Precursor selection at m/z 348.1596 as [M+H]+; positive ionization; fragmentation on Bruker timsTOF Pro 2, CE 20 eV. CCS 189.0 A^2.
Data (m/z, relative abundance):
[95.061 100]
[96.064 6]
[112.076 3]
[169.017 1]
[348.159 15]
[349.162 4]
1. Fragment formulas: 112.076 C6H10NO+, 95.061 C5H7N2+
2. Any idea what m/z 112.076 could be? C6H10NO+
3. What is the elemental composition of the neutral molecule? C17H22ClN5O
4. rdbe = 9
5. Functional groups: amide; pyridine; piperidine; imidazole; aryl chloride
6. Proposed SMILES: CN(Cc1nccn1C)c1ncc(C(=O)N2CCCCC2)cc1Cl
